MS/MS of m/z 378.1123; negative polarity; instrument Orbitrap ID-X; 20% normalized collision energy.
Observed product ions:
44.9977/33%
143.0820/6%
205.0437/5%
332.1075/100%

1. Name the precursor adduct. [M+HCOO]-
2. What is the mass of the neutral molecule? 333.1147
3. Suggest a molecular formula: C16H19N3O3S
4. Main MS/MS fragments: 332.1075 C16H18N3O3S-, 205.0437 C10H9N2OS-, 143.0820 C6H11N2O2-
5. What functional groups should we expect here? amide; alcohol; benzene ring; piperidine; thiazole
6. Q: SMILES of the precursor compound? NC(=O)C1(O)CCN(C(=O)CCc2nc3ccccc3s2)CC1
